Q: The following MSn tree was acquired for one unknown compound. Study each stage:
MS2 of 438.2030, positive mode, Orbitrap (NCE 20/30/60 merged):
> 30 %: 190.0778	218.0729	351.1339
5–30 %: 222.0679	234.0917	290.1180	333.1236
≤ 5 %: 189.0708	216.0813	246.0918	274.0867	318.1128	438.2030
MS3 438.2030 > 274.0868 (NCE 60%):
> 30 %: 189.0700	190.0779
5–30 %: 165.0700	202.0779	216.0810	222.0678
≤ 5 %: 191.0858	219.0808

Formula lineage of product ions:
C24H28N3O5+ -(C6H16N2O3)-> C18H12NO2+
adduct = [M+H]+
formula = C24H27N3O5
smiles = CC(O)C(NC(=O)c1ccc(C#Cc2ccc(CN3CCOCC3)cc2)cc1)C(=O)NO
